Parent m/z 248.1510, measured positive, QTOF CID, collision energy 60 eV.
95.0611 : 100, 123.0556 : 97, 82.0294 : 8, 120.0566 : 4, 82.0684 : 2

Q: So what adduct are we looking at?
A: [M+H]+
Q: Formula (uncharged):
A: C12H17N5O
Q: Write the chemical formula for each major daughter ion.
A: 123.0556 C6H7N2O+, 120.0566 C6H6N3+, 95.0611 C5H7N2+
Q: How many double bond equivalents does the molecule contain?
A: 7
Q: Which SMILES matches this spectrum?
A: Cc1c(C(=O)N(C)Cc2cnn(C)c2)cnn1C
